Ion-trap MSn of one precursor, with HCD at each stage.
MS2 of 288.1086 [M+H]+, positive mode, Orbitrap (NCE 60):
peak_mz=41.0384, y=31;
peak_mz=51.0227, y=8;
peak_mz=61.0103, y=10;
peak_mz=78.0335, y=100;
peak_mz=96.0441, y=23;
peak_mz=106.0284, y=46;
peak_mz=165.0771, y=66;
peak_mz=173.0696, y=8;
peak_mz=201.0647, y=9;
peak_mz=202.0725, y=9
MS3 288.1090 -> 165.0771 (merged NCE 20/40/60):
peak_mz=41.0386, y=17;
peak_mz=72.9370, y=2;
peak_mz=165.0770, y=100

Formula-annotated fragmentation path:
C13H14N5O3+ -(C6H5NO2)-> C7H9N4O+
Q: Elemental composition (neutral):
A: C13H13N5O3
Q: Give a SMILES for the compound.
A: Cc1nnc(NC(=O)c2ccc(C(=O)O)nc2)n1C1CC1
